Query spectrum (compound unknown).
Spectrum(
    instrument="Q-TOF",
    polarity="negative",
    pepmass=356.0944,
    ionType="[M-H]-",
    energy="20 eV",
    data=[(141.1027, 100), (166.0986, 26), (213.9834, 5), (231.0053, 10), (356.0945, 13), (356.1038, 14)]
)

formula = C16H21Cl2N3O2
smiles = CNC(=O)C1CCCC1NC(=O)NC(C)c1ccc(Cl)cc1Cl
